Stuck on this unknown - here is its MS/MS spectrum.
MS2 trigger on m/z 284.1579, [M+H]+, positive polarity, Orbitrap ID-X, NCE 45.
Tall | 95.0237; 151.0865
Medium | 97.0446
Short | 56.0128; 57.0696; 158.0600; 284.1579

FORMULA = C14H19F2N3O
SMILES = CC(C)Cn1cc(C(=O)N2CC3(C2)CC(F)(F)C3)cn1
